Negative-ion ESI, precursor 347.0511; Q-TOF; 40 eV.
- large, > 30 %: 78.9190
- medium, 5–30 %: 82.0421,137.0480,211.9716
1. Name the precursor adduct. [M-H]-
2. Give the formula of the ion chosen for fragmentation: C15H16BrN4O-
3. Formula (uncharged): C15H17BrN4O
4. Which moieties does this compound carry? amide, benzene ring, aryl bromide
5. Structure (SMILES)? Cc1c(Br)cccc1C(=O)NCCc1nncn1C1CC1
